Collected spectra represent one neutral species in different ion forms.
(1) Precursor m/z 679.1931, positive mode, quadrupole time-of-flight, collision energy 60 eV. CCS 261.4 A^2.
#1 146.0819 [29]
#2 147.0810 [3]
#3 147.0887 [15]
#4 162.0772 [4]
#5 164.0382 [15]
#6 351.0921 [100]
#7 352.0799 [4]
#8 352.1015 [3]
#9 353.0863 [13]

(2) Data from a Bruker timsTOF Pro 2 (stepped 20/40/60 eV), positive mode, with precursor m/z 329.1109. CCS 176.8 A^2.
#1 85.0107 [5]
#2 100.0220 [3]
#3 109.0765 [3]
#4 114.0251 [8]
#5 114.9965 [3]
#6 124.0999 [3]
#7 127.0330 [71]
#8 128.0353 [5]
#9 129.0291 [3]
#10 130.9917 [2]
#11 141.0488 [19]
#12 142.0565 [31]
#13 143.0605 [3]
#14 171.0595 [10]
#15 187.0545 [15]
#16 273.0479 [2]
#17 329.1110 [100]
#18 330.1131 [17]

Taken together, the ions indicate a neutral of 328.1019 from 679.1931 as [2M+Na]+; 328.1036 from 329.1109 as [M+H]+.
- Assigned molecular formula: C13H20N4O2S2
- Identify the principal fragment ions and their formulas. from the [M+H]+ precursor, 187.0545 C7H11N2O2S+; 171.0595 C7H11N2OS+; 142.0565 C6H10N2S+; 141.0488 C6H9N2S+; 127.0330 C5H7N2S+
- Assigned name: 1-(2-methylpropyl)-N-[4-(propan-2-yl)-1,3-thiazol-2-yl]-1H-imidazole-4-sulfonamide
- What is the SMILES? CC(C)Cn1cnc(S(=O)(=O)Nc2nc(C(C)C)cs2)c1
